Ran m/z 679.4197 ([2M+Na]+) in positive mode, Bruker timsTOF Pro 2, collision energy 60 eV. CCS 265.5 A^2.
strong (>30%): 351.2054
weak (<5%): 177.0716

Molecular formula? C20H28N2O2
Structure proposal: O=C(NC1CC12CCOCC2)N1CCC(Cc2ccccc2)CC1
